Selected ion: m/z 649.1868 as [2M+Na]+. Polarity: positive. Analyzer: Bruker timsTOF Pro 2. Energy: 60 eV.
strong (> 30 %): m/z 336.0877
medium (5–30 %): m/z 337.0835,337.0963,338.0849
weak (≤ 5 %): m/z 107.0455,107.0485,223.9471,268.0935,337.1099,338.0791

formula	C14H19NO5S
fragments	336.0877 C14H19NNaO5S+
smiles	COc1cccc(S(=O)(=O)N2CC(C(=O)O)CCC2C)c1
